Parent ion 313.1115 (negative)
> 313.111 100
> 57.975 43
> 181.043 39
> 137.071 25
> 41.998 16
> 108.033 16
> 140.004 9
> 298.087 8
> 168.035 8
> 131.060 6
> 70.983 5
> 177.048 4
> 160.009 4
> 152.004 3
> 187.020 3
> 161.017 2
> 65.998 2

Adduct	[M-H]-
Formula	C16H18N4OS
Fragments	181.043 C8H9N2OS-, 137.071 C7H9N2O-, 41.998 CNO-
Diagnostic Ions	41.998 = cyanate
Class	Organoheterocyclic compounds / Benzimidazoles
Smiles	CCCc1cc(=O)nc(SCc2nc3ccccc3n2C)[nH]1
Instrument	Orbitrap ID-X, MSn scans merged into one pseudo-MS2
Collision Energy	stepped or merged NCE 20/40/45/60
